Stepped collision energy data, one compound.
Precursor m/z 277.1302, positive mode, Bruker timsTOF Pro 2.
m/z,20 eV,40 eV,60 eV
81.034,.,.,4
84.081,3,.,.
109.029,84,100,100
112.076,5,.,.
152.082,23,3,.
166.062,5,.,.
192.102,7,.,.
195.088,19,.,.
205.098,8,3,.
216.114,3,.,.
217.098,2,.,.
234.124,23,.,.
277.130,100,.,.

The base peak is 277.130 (C13H17N4O3+) when the collision energy is low and 109.029 (C6H5O2+) when it is high.
Adduct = [M+H]+
Formula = C13H16N4O3
Smiles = Cc1cocc1C(=O)N1CCCC(c2nnc(N)o2)C1
